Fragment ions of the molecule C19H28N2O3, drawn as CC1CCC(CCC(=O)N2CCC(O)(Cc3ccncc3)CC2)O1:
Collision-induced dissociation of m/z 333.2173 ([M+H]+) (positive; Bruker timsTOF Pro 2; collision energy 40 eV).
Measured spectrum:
Strong: [175.124,94.066,146.097]
Medium: [95.086,81.070,123.081,158.098,132.082,297.197]
Weak: [315.207,79.054,85.029,141.092,222.149,93.058,152.108,93.071,130.066,99.081]
CCS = 185.4
